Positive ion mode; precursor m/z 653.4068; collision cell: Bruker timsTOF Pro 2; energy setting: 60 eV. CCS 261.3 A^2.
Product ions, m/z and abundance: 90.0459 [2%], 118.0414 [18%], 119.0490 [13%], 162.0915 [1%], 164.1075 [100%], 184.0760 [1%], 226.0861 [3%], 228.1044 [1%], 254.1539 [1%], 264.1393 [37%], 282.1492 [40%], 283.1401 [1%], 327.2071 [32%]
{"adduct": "[2M+H]+", "formula": "C20H26N2O2", "fragments": "327.2071 C20H27N2O2+, 282.1492 C18H20NO2+, 264.1393 C18H18NO+, 164.1075 C10H14NO+, 119.0490 C8H7O+", "smiles": "CN(C)Cc1ccc(C(=O)Nc2cc(C(C)(C)C)ccc2O)cc1"}
